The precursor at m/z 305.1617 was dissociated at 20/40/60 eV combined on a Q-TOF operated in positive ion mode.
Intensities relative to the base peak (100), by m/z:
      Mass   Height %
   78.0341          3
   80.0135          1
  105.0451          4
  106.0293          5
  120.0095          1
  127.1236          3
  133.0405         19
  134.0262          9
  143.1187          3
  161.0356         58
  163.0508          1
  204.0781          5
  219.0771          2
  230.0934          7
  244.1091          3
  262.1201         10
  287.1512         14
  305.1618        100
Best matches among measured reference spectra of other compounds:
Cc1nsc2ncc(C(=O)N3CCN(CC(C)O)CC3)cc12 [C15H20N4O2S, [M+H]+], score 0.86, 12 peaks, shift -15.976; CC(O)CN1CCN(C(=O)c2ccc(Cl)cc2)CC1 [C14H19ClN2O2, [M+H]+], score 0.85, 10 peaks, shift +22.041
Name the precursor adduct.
[M+H]+
Possible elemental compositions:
C12H21FN4O4 (-0.9 ppm), C15H20N4O3 (+2.9 ppm), C10H20F4N4O2 (+7.2 ppm); 21 CHNOPSFCl formulas within 10 ppm
Chemical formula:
C15H20N4O3
Sum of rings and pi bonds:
8
Compound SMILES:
Cc1noc2ncc(C(=O)N3CCN(CC(C)O)CC3)cc12
Name:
1-(4-{3-methyl-[1,2]oxazolo[5,4-b]pyridine-5-carbonyl}piperazin-1-yl)propan-2-ol
